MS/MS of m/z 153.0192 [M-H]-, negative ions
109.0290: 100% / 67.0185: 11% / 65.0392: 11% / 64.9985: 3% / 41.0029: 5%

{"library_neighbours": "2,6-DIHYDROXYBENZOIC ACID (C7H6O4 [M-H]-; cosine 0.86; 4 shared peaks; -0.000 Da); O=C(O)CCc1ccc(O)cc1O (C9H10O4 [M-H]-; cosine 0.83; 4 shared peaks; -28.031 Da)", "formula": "C7H6O4", "neutral_losses": "CO2 (carbon dioxide) to 109.0290", "class": "Benzoic acids and derivatives", "groups": "carboxylic acid, phenol, benzene ring", "smiles": "O=C(O)c1cc(O)cc(O)c1", "name": "3,5-DIHYDROXYBENZOIC ACID", "instrument": "Orbitrap ID-X", "collision_energy": "NCE 30"}
